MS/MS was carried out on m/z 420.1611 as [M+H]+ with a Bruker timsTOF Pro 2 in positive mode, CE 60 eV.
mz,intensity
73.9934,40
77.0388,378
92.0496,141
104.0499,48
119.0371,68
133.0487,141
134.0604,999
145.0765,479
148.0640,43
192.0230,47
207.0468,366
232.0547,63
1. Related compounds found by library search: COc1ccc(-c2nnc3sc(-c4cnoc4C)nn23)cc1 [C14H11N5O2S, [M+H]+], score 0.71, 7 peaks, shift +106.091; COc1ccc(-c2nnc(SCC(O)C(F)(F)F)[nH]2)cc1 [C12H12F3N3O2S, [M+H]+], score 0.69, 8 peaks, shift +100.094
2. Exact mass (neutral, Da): 419.1528
3. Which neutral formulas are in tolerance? C17H32ClF2NO2S2 (+1.7 ppm), C21H21N7OS (+2.4 ppm), C19H23FN5O3P (+3.7 ppm), C11H22F4N9O2P (-7.6 ppm); 145 CHNOPSFCl formulas within 10 ppm
4. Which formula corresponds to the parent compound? C21H21N7OS
5. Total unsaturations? 15
6. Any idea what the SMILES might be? C=CCn1c(SC(C)c2nnnn2-c2ccccc2)nnc1-c1ccc(OC)cc1
